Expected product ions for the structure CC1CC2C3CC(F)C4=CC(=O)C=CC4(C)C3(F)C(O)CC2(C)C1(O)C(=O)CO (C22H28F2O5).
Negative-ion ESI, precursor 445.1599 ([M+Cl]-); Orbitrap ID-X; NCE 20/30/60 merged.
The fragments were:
strong (>30%): 379.1709 [C21H25F2O4-] 445.1581
medium (5-30%): 305.1170 310.1003
weak (<5%): 275.0700 290.0941 308.1048 323.1269 328.1104 343.1337 [C20H20FO4-] 363.1392
